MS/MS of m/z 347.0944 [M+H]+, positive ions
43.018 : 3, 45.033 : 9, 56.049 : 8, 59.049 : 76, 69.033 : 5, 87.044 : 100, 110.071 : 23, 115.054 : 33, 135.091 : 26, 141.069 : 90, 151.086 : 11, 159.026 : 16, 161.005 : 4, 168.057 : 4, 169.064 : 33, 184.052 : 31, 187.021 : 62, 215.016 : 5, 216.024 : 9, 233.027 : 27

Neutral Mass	346.0875
Formula	C18H18O5S
Fragments	233.027 C12H9O3S+, 216.024 C12H8O2S+, 187.021 C11H7OS+, 169.064 C12H9O+, 141.069 C11H9+, 115.054 C9H7+, 87.044 C4H7O2+, 59.049 C3H7O+
Smiles	CCOC(=O)C(C)(C)Oc1cccc2c1S(=O)(=O)c1ccccc1-2
Instrument	Orbitrap ID-X
Collision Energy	NCE 60%
